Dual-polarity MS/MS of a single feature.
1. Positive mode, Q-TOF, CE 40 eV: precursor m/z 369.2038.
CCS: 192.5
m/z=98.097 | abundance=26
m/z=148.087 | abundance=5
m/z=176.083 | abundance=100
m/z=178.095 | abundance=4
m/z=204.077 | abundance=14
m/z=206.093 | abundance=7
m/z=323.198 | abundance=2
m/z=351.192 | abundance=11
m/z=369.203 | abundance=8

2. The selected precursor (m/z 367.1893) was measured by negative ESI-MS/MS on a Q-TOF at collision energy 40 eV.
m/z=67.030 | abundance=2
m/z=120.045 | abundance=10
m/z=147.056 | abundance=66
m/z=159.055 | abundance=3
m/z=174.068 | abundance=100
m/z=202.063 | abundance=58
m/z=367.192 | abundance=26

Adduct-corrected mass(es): 368.1965 from 369.2038 as [M+H]+; 368.1966 from 367.1893 as [M-H]-.
FORMULA: C19H24N6O2
FRAGMENTS: from the [M-H]- precursor, 202.063 C10H8N3O2-, 174.068 C9H8N3O-, 147.056 C8H7N2O-
SMILES: Cc1nc2cc(=O)[nH]n2c(C)c1CC(=O)N1CCC(Cn2cccn2)CC1
